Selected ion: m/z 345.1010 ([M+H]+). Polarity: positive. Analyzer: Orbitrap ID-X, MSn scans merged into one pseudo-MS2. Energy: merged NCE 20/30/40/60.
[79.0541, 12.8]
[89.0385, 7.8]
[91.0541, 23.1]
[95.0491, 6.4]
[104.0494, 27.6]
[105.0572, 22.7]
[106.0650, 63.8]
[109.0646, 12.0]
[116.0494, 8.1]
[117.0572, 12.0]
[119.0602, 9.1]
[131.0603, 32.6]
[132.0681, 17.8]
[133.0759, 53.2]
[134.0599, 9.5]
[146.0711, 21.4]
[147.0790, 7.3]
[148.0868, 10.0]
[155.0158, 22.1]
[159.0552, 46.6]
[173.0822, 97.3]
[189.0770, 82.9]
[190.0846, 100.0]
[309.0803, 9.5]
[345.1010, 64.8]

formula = C16H16N4O3S
fragments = 190.0846 C9H10N4O+, 189.0770 C9H9N4O+, 173.0822 C9H9N4+, 159.0552 C9H7N2O+, 106.0650 C7H8N+, 105.0572 C7H7N+, 104.0494 C7H6N+, 91.0541 C7H7+
groups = aniline nitrogen, sulfonamide, benzene ring
smiles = c1n[nH]c(=O)n1-c1cccc(NS(=O)(=O)c2ccc(C)cc2)c1C
